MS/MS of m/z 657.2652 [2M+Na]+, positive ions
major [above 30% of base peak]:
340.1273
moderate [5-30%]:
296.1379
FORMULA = C16H19N3O4
GROUPS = amide, benzene ring, pyrrolidine
SMILES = n1c(C)oc(=O)n1CC(=O)N1CCCC1COc1ccccc1
INSTRUMENT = Bruker timsTOF Pro 2
COLLISION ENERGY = 40 eV
CCS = 244.8
